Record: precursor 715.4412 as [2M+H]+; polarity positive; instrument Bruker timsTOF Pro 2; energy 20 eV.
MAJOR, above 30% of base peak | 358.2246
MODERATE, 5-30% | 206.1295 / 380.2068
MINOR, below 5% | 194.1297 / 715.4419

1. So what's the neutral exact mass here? 357.2165
2. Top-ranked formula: C19H27N5O2
3. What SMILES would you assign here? CC(C)c1[nH]ccc1C(=O)NCC1CCC(=O)N(C)C1c1cnn(C)c1
